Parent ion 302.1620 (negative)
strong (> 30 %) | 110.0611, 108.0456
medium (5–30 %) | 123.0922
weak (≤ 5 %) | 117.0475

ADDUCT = [M-H]-
FORMULA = C15H21N5O2
RDBE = 8
SMILES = N#CC1(C(=O)Nc2ncn(C3CCCCC3)n2)CCOCC1
INSTRUMENT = Bruker timsTOF Pro 2
COLLISION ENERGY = 40 eV
CCS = 184.3
